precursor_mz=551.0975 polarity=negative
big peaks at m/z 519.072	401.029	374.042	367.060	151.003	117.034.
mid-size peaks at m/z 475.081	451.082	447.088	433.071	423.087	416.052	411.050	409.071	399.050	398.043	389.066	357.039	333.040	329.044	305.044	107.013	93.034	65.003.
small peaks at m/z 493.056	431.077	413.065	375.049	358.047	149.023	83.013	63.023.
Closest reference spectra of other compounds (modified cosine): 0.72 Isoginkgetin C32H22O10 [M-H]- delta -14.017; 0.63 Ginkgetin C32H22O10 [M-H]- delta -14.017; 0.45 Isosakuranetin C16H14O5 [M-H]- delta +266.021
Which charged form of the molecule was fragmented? [M-H]-
What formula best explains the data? C31H20O10
Which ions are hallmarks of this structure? 151.003 = flavonoid A-ring RDA ion (1,3A-)
Likely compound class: Phenylpropanoids and polyketides / Flavonoids
Proposed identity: Bilobetin
Resolved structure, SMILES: COc1ccc(-c2cc(=O)c3c(O)cc(O)cc3o2)cc1-c1c(O)cc(O)c2c(=O)cc(-c3ccc(O)cc3)oc12
What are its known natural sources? Ginkgo biloba, Taxus baccata and others
MS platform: Orbitrap ID-X
Collision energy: NCE 60%
